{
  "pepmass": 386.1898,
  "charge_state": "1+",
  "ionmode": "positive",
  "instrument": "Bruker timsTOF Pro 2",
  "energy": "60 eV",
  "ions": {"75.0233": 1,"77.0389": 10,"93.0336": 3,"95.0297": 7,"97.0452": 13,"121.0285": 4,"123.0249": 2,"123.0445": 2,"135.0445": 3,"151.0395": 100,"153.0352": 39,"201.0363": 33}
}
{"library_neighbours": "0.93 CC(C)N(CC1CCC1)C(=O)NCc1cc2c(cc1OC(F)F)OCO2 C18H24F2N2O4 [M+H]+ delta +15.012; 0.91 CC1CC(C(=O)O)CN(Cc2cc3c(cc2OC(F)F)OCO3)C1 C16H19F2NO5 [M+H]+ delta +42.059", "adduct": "[M+H]+", "candidate_formulas": "C18H31ClF3NS (+1.9 ppm), C16H30F3N3S2 (-2.1 ppm), C18H25F2N3O4 (+3.1 ppm), C15H32ClN3O4S (+6.0 ppm); 72 CHNOPSFCl formulas within 10 ppm", "formula": "C18H25F2N3O4", "groups": "amide; tertiary amine; benzene ring; piperazine", "smiles": "CN1CCN(C(=O)CCN(C)Cc2cc3c(cc2OC(F)F)OCO3)CC1"}
